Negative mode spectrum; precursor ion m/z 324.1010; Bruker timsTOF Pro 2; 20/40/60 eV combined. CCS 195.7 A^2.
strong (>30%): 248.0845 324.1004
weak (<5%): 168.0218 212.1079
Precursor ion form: [M-H]-. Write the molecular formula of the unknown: C16H20ClNO4. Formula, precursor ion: C16H19ClNO4-. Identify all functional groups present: carboxylic acid, amide, methoxy, benzene ring, piperidine, aryl chloride. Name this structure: 1-(3-chloro-4-methylbenzoyl)-4-(methoxymethyl)piperidine-4-carboxylic acid. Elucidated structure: COCC1(C(=O)O)CCN(C(=O)c2ccc(C)c(Cl)c2)CC1.
